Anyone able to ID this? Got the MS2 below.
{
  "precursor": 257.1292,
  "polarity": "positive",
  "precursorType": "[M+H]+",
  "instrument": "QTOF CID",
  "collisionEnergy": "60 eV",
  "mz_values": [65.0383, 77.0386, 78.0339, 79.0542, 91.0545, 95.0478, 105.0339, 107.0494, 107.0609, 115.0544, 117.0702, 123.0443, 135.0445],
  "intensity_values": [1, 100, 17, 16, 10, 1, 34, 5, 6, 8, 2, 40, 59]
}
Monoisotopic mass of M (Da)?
256.1212
What's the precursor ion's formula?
C15H17N2O2+
Note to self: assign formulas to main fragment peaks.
135.0445 C8H7O2+; 123.0443 C7H7O2+; 105.0339 C7H5O+; 78.0339 C5H4N+; 77.0386 C6H5+
Determine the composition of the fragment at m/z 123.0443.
C7H7O2+
Fragment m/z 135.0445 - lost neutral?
C7H10N2
Characteristic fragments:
107.0494 = hydroxybenzyl, 91.0545 = benzyl/tropylium, 77.0386 = phenyl
Which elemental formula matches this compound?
C15H16N2O2
DBE:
9
Which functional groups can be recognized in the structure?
aniline nitrogen; benzene ring; pyridine
In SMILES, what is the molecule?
c1c(CNc2ccccn2)ccc2c1OCCCO2
